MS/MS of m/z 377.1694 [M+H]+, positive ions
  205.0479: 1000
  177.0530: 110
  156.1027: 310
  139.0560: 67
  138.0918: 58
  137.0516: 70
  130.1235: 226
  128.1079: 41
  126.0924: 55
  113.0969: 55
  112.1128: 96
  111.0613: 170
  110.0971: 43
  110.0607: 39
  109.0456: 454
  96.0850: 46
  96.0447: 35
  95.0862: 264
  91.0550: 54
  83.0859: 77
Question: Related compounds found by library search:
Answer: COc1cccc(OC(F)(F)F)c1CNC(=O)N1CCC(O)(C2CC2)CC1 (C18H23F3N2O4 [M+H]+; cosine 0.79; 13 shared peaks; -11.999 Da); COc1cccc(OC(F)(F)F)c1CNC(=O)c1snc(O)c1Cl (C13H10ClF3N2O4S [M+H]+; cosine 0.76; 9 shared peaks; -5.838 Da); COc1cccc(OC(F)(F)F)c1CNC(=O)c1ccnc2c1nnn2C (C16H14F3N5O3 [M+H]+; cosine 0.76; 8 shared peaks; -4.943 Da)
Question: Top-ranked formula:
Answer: C17H23F3N2O4
Question: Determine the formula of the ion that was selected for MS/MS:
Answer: C17H24F3N2O4+
Question: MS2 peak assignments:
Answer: 205.0479 C9H8F3O2+, 156.1027 C8H14NO2+, 95.0862 C7H11+
Question: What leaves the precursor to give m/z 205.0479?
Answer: C8H16N2O2
Question: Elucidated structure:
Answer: COc1cccc(OC(F)(F)F)c1CNC(=O)N1CC(C)C(C)(CO)C1
Question: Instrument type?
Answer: Bruker timsTOF Pro 2
Question: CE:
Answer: 40 eV
Question: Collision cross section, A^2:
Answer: 183.1
